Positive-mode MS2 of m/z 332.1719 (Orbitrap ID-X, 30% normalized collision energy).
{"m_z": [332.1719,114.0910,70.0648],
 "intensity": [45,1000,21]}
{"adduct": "[M+H]+", "formula": "C16H21N5O3", "smiles": "O=C(Nc1cnn(CCN2CCOCC2)c1)c1cc(C2CC2)on1"}
